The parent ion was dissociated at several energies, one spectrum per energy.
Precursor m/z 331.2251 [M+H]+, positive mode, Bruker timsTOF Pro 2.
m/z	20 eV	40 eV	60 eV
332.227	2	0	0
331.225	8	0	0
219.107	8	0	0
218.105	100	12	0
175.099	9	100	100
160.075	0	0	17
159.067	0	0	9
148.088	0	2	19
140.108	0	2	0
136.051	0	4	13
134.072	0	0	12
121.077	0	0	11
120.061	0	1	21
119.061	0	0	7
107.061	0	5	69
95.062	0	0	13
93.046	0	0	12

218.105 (C10H12N5O+) rules the low-energy spectrum, and 175.099 (C9H11N4+) rules the high-energy one.
Question: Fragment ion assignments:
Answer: 218.105 C10H12N5O+, 175.099 C9H11N4+, 136.051 C6H6N3O+, 121.077 C7H9N2+, 107.061 C6H7N2+, 95.062 C5H7N2+, 93.046 C5H5N2+
Question: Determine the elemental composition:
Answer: C17H26N6O
Question: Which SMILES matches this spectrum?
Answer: n1(C)ccnc1C(NC(=O)N1CCCC(C)(C)C1)c1nccn1C
